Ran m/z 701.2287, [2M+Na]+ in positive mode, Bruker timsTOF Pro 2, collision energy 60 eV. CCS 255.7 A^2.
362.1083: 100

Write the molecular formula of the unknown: C16H16F3N3O2
